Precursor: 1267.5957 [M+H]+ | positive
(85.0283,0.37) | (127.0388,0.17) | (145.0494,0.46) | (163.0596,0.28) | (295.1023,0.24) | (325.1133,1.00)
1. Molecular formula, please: C59H94O29
2. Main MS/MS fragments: 325.1133 C12H21O10+, 145.0494 C6H9O4+, 85.0283 C4H5O2+
3. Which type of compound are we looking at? Terpene glycosides
4. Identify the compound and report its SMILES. CC1(C)CCC2(C(=O)OC3OC(COC4OC(CO)C(O)C(O)C4OC4OC(CO)C(O)C(O)C4O)C(O)C(OC4OC(CO)C(O)C(O)C4O)C3O)CCC3(C)C(=CCC4C5(C)CCC(OC6OCC(O)C(O)C6O)C(C)(C(=O)O)C5CCC43C)C2C1
5. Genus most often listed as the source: Dianthus
6. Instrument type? Orbitrap ID-X, MSn scans merged into one pseudo-MS2
7. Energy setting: stepped or merged NCE 15/20/40/60
